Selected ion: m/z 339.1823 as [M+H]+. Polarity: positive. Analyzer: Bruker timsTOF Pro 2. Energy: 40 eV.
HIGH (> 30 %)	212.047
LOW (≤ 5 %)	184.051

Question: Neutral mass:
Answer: 338.1743
Question: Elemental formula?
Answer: C19H22N4O2
Question: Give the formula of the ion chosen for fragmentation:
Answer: C19H23N4O2+
Question: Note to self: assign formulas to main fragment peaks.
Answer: 212.047 C11H6N3O2+, 184.051 C10H6N3O+
Question: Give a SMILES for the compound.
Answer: CC(C)CCN(C(=O)c1c[nH]n2c1nc(=O)c1ccccc12)C1CC1
